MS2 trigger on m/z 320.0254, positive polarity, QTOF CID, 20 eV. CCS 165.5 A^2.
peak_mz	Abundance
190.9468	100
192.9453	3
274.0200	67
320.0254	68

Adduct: [M+H]+
Formula: C13H12Cl2FNO3
Fragments: 274.0200 C12H11Cl2FNO+; 190.9468 C7H2Cl2FO+
Smiles: CC1(C(=O)O)CCN(C(=O)c2cc(F)c(Cl)cc2Cl)C1
Name: 1-(2,4-dichloro-5-fluorobenzoyl)-3-methylpyrrolidine-3-carboxylic acid
